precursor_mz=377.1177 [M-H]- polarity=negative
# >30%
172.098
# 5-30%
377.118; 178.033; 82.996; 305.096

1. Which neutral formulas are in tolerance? C18H22N2O5S (+0.1 ppm), C13H25F2O8P (-1.4 ppm), C9H25Cl2N8O2P (+9.2 ppm); 132 CHNOPSFCl formulas within 10 ppm
2. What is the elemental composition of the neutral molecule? C18H22N2O5S
3. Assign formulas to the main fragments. 305.096 C15H17N2O3S-, 178.033 C9H8NOS-, 172.098 C8H14NO3-, 82.996 C4H3S-
4. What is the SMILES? Cc1oc(-c2cccs2)nc1CC(=O)N(CCC(=O)O)CC1CCCO1
5. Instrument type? Bruker timsTOF Pro 2
6. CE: stepped 20/40/60 eV
7. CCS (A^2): 205.9
